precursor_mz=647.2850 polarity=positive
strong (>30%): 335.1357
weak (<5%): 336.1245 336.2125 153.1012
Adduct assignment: [2M+Na]+. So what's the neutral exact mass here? 312.1474. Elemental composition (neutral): C18H20N2O3. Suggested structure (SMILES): O=C(Cc1cccc2ccccc12)NCC(=O)N1CCOCC1. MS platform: Bruker timsTOF Pro 2. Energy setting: 60 eV. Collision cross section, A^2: 252.7.
